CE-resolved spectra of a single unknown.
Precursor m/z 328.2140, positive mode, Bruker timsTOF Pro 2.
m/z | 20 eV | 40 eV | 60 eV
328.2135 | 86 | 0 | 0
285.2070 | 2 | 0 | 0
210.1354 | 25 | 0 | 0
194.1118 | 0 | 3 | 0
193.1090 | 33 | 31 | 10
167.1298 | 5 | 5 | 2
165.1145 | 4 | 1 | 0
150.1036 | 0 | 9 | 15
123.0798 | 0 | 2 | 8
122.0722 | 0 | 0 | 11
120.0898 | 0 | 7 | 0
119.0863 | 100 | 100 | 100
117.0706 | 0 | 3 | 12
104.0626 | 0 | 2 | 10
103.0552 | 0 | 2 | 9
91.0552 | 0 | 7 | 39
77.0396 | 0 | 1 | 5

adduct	[M+H]+
fragments	210.1354 C9H16N5O+; 193.1090 C9H13N4O+; 150.1036 C8H12N3+; 122.0722 C6H8N3+; 119.0863 C9H11+; 117.0706 C9H9+; 104.0626 C8H8+; 91.0552 C7H7+
formula	C18H25N5O
smiles	Cc1ccc(CNC(=O)N2CCC(c3nncn3C)CC2)c(C)c1
